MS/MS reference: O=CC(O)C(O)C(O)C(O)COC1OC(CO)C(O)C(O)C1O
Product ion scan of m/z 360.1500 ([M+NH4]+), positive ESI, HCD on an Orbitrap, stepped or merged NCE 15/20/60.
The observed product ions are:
strong (>30%): 163.060 145.049 85.028 61.028 127.039 91.039
medium (5-30%): 97.028 73.028 69.033 45.033 43.018 57.033 103.039
weak (<5%): 109.028 81.033 180.087 53.038 99.044
